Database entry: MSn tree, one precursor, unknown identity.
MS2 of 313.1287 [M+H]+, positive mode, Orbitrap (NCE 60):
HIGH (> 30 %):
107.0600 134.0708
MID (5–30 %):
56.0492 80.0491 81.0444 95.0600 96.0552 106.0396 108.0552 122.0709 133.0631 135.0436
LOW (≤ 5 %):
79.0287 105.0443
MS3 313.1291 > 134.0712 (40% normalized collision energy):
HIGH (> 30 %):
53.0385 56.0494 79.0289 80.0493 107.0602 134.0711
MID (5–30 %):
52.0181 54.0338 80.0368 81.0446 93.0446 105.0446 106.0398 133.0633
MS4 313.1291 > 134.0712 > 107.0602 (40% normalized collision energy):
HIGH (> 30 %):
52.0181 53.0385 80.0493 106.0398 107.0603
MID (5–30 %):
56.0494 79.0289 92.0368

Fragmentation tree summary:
C16H17N4O3+ -(C9H9NO3)-> C7H8N3+ -(CHN)-> C6H7N2+
{"formula": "C16H16N4O3", "smiles": "O=C(Cc1ccc2c(c1)OCO2)N1CC(Nc2ccncn2)C1"}
